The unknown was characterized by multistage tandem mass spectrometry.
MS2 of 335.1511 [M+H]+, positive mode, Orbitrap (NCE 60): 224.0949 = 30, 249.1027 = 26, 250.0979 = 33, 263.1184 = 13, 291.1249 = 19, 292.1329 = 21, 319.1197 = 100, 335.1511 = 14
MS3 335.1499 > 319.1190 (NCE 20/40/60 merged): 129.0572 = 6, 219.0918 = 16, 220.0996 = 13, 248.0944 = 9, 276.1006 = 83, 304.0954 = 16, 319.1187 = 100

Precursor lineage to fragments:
C19H19N4O2+ -(CH4)-> C18H15N4O2+
{"formula": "C19H18N4O2", "class": "Phenylbenzimidazoles", "smiles": "COc1ccc(-c2nc3ccc(C4=NNC(=O)CC4C)cc3[nH]2)cc1", "name": "pimobendan"}
